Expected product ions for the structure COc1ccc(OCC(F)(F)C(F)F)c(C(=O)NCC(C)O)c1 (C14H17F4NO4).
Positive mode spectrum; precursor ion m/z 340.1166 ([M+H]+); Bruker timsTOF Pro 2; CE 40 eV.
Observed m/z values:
107.013/4
107.049/2 "C7H7O+"
122.037/9 "C7H6O2+"
135.008/2
141.035/19
150.032/60 "C8H6O3+"
169.030/10
195.046/3 "C10H8FO3+"
225.036/3 "C11H7F2O3+"
265.049/100 "C11H9F4O3+"
